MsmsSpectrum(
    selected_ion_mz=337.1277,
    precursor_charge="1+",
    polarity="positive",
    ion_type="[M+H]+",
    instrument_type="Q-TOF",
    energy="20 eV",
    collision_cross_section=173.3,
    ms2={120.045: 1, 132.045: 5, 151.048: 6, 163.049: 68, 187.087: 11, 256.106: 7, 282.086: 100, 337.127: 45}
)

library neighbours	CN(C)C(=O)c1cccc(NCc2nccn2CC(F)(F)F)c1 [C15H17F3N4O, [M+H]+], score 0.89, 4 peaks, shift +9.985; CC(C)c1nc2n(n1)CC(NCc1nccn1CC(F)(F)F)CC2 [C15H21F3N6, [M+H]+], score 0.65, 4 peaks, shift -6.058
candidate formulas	C16H15F3N4O (+1.9 ppm), C10H17FN6O6 (+3.2 ppm), C16H18F2N4S (-4.8 ppm), C13H22ClFN4OS (+5.2 ppm); 68 CHNOPSFCl formulas within 10 ppm
formula	C16H15F3N4O
smiles	C#CCNC(=O)c1ccccc1NCc1nccn1CC(F)(F)F
